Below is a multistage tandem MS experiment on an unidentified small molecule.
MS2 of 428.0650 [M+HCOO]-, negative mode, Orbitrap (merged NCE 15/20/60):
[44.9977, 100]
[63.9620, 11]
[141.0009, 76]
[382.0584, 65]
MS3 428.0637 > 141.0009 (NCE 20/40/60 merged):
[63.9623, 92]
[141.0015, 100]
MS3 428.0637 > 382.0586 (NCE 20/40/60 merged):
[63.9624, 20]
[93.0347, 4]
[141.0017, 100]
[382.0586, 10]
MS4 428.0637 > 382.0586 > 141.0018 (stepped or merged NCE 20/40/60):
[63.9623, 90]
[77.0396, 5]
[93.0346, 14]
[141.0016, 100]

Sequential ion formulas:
C18H19FNO6S2- -(C12H14FNO4S)-> C6H5O2S-
C18H19FNO6S2- -(CH2O2)-> C17H17FNO4S2- -(C11H12FNO2S)-> C6H5O2S-
Determine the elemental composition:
C17H18FNO4S2
Elucidated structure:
O=S(=O)(c1ccccc1)C1CCN(S(=O)(=O)Cc2cccc(F)c2)C1
